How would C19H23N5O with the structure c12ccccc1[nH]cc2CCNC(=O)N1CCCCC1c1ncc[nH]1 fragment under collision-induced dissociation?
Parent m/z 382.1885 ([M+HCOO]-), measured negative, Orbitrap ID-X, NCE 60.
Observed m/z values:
| m/z | I(rel) | label |
| :-: | :-: | :-: |
| 150.103 | 999 |  |
| 41.998 | 145 | CNO- |
| 67.030 | 80 | C3H3N2- |
| 148.087 | 36 | C8H10N3- |
| 44.998 | 31 |  |
| 61.988 | 28 |  |
